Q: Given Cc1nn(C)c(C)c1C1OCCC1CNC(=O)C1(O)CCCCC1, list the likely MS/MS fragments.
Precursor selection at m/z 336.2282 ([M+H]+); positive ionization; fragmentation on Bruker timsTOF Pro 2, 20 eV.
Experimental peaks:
BEGIN PEAKS
moz=83.050 | i=23 | assignment=C5H7O+
moz=100.076 | i=6 | assignment=C5H10NO+
moz=111.092 | i=4 | assignment=C6H11N2+
moz=128.108 | i=6 | assignment=C7H14NO+
moz=156.102 | i=8 | assignment=C8H14NO2+
moz=181.134 | i=22 | assignment=C10H17N2O+
moz=193.134 | i=26 | assignment=C11H17N2O+
moz=226.144 | i=100 | assignment=C12H20NO3+
moz=336.229 | i=7 | assignment=C18H30N3O3+
END PEAKS
Collision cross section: 181.8
